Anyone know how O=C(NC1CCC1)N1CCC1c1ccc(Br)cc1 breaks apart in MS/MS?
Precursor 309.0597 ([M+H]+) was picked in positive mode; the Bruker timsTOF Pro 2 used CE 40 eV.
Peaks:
high, >30%: 127.088 [C6H11N2O+]	70.065 [C4H8N+]
mid, 5-30%: 84.083	85.038 [C3H5N2O+]	67.054	143.120 [C7H15N2O+]	113.026
